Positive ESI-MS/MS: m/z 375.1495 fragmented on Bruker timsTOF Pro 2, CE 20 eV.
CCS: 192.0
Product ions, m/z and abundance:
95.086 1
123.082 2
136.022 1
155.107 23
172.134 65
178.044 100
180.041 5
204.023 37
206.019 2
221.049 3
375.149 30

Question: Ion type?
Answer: [M+H]+
Question: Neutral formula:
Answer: C18H22N4O3S
Question: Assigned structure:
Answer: COC(=O)CC1(NC(=O)Nc2nc(-c3ccccc3)ns2)CCCCC1
